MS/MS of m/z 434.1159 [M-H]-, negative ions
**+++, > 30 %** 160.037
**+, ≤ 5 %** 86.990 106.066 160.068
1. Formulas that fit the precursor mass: C14H29NO10S2 (-0.3 ppm), C21H20F3N3O2S (+0.8 ppm), C17H32Cl2FNO2S2 (-0.9 ppm), C18H24ClF6NS (+2.2 ppm), C19H27Cl2NO6 (+3.8 ppm); 116 CHNOPSFCl formulas within 5 ppm
2. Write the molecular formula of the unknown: C21H20F3N3O2S
3. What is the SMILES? CCN1C(=O)C(CC(=O)Nc2cccc(C)c2)SC1=Nc1cccc(C(F)(F)F)c1
4. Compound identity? 2-(3-ethyl-4-oxo-2-{[3-(trifluoromethyl)phenyl]imino}-1,3-thiazolidin-5-yl)-N-(3-methylphenyl)acetamide
5. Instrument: Orbitrap ID-X
6. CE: 60% (normalized)
